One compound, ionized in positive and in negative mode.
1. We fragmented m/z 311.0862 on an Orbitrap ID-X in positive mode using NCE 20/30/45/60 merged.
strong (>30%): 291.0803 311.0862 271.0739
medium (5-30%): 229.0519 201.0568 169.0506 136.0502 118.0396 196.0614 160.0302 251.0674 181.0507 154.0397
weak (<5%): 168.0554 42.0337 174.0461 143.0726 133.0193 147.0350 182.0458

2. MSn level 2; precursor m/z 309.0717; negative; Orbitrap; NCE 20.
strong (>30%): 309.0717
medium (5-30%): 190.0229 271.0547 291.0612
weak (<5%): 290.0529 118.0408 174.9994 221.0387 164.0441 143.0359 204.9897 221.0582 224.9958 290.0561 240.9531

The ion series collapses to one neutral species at 310.0789 from 311.0862 as [M+H]+; 310.0790 from 309.0717 as [M-H]-.
Question: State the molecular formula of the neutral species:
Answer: C12H9F3N6O
Question: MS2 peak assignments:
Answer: from the [M+H]+ precursor, 291.0803 C12H9F2N6O+, 271.0739 C12H8FN6O+, 251.0674 C12H7N6O+, 118.0396 C6H4N3+
Question: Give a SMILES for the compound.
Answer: Cn1cc(NC(=O)c2ccc3nncn3c2)c(C(F)(F)F)n1
